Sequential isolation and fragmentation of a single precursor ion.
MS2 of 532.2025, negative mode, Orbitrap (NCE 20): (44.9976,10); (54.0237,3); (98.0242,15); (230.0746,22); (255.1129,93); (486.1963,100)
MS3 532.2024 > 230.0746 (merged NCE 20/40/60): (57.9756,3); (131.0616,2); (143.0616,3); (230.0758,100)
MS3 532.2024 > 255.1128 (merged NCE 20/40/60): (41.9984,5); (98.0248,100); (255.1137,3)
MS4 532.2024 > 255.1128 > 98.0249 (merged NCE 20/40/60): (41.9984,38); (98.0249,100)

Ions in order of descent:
C28H30N5O4S- -(C16H18N2O4)-> C12H12N3S-
Adduct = [M+HCOO]-
Formula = C27H29N5O2S
Smiles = Cc1ccc2[nH]cc(CCNC(=O)CCC(=O)N3CCSc4c3c(C)nn4-c3ccccc3)c2c1
